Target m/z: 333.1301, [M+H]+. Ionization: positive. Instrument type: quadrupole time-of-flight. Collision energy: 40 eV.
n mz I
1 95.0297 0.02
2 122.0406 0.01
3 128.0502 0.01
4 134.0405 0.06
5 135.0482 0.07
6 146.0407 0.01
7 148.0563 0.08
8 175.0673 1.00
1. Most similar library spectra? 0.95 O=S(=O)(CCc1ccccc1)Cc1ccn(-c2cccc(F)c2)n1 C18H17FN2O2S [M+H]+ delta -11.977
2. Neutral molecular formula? C15H17FN6S
3. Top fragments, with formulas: 175.0673 C10H8FN2+
4. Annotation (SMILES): c1ccc(F)cc1-n1ccc(CSc2nnc(N)n2C(C)C)n1
